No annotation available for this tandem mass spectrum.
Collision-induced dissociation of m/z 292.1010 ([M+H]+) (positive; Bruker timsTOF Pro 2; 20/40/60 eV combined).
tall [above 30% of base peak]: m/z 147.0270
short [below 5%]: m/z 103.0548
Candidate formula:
C15H17NO3S
Connectivity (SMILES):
COC1(C(=O)O)CCN(Cc2csc3ccccc23)C1
Any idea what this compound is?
1-[(1-benzothiophen-3-yl)methyl]-3-methoxypyrrolidine-3-carboxylic acid
